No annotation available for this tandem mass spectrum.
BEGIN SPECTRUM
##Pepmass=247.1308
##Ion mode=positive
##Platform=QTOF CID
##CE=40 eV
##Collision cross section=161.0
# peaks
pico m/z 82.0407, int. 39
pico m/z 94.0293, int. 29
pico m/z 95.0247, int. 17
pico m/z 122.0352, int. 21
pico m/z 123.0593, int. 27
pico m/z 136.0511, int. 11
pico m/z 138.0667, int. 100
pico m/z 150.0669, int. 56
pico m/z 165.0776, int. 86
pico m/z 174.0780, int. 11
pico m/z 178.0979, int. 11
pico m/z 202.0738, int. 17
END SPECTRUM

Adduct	[M+H]+
Precursor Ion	C11H15N6O+
Fragments	150.0669 C7H8N3O+, 138.0667 C6H8N3O+, 82.0407 C3H4N3+
Formula	C11H14N6O
Groups	aniline nitrogen, pyrimidine
Name	4-ethoxy-6-{5H,6H,7H,8H-[1,2,4]triazolo[4,3-a]pyrazin-7-yl}pyrimidine
Smiles	CCOc1cc(N2CCn3cnnc3C2)ncn1
